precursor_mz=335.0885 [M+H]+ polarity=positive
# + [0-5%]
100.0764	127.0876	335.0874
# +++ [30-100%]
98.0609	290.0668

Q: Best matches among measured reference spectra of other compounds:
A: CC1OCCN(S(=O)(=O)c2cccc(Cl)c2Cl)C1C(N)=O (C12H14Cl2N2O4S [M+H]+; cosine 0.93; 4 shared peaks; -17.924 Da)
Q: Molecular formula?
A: C13H16F2N2O4S
Q: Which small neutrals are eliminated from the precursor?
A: CH3NO (formamide (or NH3 + CO)) to 290.0668
Q: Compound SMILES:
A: Cc1cc(S(=O)(=O)N2CCOC(C)C2C(N)=O)c(F)cc1F
Q: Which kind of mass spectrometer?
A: Bruker timsTOF Pro 2
Q: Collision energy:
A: 20 eV
Q: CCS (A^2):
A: 167.1
